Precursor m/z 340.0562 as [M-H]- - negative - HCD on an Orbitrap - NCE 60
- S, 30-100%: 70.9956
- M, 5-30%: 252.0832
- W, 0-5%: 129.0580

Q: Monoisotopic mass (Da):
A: 341.0634
Q: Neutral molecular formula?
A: C17H12FN3O2S
Q: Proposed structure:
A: Cc1nnsc1C(=O)Nc1ccc(C(=O)c2ccc(F)cc2)cc1
